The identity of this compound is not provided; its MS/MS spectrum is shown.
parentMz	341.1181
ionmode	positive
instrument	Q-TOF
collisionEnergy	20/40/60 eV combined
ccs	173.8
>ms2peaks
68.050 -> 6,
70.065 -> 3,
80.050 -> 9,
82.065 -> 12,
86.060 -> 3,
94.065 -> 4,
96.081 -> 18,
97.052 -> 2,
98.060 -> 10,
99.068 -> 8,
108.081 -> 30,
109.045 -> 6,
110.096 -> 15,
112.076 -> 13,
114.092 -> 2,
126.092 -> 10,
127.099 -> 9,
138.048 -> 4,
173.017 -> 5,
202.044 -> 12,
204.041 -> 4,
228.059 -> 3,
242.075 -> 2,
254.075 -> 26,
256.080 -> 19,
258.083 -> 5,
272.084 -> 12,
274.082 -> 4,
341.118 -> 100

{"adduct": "[M+H]+", "formula": "C15H18ClFN4O2", "name": "1-[2-(2-chloro-4-fluorophenoxy)ethyl]-3-[(1H-1,2,3-triazol-1-yl)methyl]pyrrolidin-3-ol", "smiles": "c1c(F)ccc(OCCN2CCC(O)(Cn3ccnn3)C2)c1Cl"}
